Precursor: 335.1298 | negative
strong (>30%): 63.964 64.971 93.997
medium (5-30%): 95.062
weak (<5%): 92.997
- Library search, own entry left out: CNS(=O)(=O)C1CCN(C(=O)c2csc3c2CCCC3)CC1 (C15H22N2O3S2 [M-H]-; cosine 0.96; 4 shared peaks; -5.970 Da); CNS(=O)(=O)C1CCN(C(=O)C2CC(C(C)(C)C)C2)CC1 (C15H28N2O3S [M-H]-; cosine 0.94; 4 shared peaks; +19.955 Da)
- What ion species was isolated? [M-H]-
- Give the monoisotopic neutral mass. 336.1368
- Which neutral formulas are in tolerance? C16H23F3O2S (0.0 ppm), C14H20N6O2S (+0.7 ppm), C14H25FN2O2S2 (+8.7 ppm); 62 CHNOPSFCl formulas within 10 ppm
- Provide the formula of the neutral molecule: C14H20N6O2S
- Which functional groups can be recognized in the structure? sulfonamide, pyrrolidine, pyrazole
- Any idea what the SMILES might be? n1(-c2ccc(N3CCC(S(=O)(=O)NC)C3)nn2)nc(C)cc1C
- Instrument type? Bruker timsTOF Pro 2
- CE: 60 eV
- Collision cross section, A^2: 189.4
